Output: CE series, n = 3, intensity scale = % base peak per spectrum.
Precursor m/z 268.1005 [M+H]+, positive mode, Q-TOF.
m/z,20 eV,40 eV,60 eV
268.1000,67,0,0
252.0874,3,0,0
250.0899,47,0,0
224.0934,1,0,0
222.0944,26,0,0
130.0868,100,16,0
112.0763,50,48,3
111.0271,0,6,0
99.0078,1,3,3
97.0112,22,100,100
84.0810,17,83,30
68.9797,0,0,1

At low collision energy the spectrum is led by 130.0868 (C6H12NO2+); at high energy, 97.0112 (C5H5S+) takes over.
- what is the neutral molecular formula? C13H17NO3S
- SMILES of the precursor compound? OC(=O)C1CCCN(C(=O)CCc2cccs2)C1
- Name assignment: (3S)-1-[3-(thiophen-2-yl)propanoyl]piperidine-3-carboxylic acid
